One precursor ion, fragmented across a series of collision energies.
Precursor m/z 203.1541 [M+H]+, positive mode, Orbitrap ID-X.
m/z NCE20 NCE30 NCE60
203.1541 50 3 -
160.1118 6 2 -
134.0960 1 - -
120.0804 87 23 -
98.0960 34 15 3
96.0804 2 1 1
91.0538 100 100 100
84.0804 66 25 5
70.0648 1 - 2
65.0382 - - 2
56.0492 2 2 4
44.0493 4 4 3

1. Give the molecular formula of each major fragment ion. 120.0804 C8H10N+; 98.0960 C6H12N+; 91.0538 C7H7+; 84.0804 C5H10N+
2. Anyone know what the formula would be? C13H18N2
3. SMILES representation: c1ccc(CN2CC3(CCCN3)C2)cc1
